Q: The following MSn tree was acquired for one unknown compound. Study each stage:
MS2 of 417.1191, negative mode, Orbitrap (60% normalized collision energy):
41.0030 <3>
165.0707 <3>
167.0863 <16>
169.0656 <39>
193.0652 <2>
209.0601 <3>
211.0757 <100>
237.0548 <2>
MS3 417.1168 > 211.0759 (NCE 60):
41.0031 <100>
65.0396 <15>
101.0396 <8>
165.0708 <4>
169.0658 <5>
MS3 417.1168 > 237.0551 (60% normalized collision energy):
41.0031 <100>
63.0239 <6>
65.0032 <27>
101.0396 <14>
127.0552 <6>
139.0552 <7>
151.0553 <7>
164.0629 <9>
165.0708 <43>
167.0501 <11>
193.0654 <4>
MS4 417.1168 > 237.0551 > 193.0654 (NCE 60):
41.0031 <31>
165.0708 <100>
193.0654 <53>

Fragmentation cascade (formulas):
C21H21O9- -(C7H10O7)-> C14H11O2-
C21H21O9- -(C6H12O6)-> C15H9O3- -(CO2)-> C14H9O-
{"adduct": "[M-H]-", "formula": "C21H22O9", "smiles": "O=C(OC1OC(CO)C(O)C(O)C1O)c1c(O)cc(O)cc1C=Cc1ccccc1"}
